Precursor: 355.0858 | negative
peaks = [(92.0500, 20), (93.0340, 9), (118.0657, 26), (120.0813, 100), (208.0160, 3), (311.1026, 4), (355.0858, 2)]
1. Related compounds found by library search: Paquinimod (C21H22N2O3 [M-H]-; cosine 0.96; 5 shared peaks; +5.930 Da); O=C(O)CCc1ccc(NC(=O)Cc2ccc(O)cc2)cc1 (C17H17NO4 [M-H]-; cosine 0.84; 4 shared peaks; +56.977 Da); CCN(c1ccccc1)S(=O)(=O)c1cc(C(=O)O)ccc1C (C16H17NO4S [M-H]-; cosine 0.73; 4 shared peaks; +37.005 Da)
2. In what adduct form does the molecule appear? [M-H]-
3. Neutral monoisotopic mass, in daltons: 356.0928
4. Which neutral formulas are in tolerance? C19H17ClN2O3 (+0.9 ppm), C13H20F3N2O2PS (-1.2 ppm), C11H18ClF5N2O3 (+1.3 ppm); 56 CHNOPSFCl formulas within 5 ppm
5. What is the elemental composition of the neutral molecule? C19H17ClN2O3
6. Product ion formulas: 120.0813 C8H10N-; 118.0657 C8H8N-; 92.0500 C6H6N-
7. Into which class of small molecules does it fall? Anilides
8. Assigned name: Laquinimod
9. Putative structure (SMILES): c1(N(CC)C(=O)c2c(O)c3c(Cl)cccc3n(C)c2=O)ccccc1
10. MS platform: Orbitrap ID-X
11. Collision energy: NCE 45
